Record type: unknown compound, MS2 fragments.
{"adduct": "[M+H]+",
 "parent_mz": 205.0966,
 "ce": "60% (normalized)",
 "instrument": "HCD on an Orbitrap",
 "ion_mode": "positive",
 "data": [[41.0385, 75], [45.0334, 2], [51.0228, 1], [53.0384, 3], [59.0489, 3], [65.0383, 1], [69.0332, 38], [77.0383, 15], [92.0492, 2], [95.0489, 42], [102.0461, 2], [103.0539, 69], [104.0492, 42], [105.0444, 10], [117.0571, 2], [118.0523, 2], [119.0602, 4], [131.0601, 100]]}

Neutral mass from [M+H]+: 205.0966 - 1.0073 = 204.0893 Da.
Neutral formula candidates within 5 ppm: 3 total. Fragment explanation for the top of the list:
C6H13ClN6 +1.5 ppm, 20%
C11H12N2O2 -2.7 ppm, 100%
C6H12F4N2O +3.7 ppm, 1%
The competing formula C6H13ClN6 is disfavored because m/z 131.0601, explained by C11H12N2O2 as C8H7N2+, is not a subformula ion of it.
Formula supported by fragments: C11H12N2O2, -2.7 ppm, RDBE 7.
Consistent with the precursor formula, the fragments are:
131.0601 C8H7N2+, loss of C3H6O2
119.0602 C7H7N2+, loss of C4H6O2
77.0383 C6H5+, loss of C5H8N2O2; phenyl
69.0332 C4H5O+, loss of C7H8N2O
59.0489 C3H7O+, loss of C8H6N2O
53.0384 C4H5+, loss of C7H8N2O2
41.0385 C3H5+, loss of C8H8N2O2
Substructure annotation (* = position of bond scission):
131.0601 *Cn1ncc2ccccc21
119.0602 *n1ncc2ccccc21
69.0332 *CC(C)C(*)=O
59.0489 *C(=O)C(*)C
Assigned: 3-(1H-indazol-1-yl)-2-methylpropanoic acid / C11H12N2O2 / CC(Cn1ncc2ccccc21)C(=O)O
